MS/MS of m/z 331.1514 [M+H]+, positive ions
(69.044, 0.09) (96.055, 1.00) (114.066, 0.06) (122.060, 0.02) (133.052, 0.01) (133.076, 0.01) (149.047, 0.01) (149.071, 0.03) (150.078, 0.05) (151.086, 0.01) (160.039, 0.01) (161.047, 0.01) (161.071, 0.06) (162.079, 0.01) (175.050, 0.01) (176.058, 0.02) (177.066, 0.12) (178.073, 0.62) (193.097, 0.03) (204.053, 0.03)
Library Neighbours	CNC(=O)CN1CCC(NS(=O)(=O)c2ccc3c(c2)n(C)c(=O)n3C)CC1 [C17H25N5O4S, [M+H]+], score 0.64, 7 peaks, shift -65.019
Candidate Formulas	C15H18N6O3 (+0.3 ppm), C10H18F4N6O2 (+4.2 ppm), C10H27ClN6S2 (+4.3 ppm); 29 CHNOPSFCl formulas within 5 ppm
Formula	C15H18N6O3
Fragments	177.066 C9H9N2O2+; 161.071 C9H9N2O+; 96.055 C4H6N3+
Groups	lactam, methoxy, urea, benzene ring
Smiles	COc1cc2c(cc1NC(=O)NCc1cnn(C)n1)NC(=O)CC2
Instrument	Orbitrap ID-X
Collision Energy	NCE 60
